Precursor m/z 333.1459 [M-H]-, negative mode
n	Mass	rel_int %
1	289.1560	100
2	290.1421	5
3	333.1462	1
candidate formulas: C16H28FO2PS (0.0 ppm), C9H24ClFN6O4 (+0.1 ppm), C17H22N2O5 (+0.9 ppm), C17H31ClS2 (-7.2 ppm); 50 CHNOPSFCl formulas within 10 ppm
formula: C17H22N2O5
fragments: 290.1421 C16H20NO4-; 289.1560 C16H21N2O3-
smiles: CC(C)(C(=O)O)C(=O)NCc1cccc(NC(=O)C2CCCO2)c1
instrument: Bruker timsTOF Pro 2
collision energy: 20 eV
ccs: 177.9
